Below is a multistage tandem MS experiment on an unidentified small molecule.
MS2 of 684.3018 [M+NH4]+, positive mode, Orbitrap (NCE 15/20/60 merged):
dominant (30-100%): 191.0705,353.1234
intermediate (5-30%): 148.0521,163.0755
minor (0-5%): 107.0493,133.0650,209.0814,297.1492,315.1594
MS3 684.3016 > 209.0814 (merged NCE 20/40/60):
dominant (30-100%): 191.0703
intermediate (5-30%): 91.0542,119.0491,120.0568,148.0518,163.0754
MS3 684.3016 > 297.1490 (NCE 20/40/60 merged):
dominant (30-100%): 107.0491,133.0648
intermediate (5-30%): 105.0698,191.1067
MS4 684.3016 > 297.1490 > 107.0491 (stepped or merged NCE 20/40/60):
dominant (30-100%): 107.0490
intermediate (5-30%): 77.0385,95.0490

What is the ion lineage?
C36H46NO12+ -(C25H33NO8)-> C11H13O4+
C36H46NO12+ -(C17H25NO9)-> C19H21O3+ -(C12H14O2)-> C7H7O+
{"formula": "C36H42O12", "class": "Linear diarylheptanoids", "smiles": "C(=Cc1ccc(OC)c(OC)c1)C(=O)OCC1OC(OC(CCc2ccc(O)cc2)CC(=O)CCc2ccc(O)cc2)C(O)C(O)C1O"}
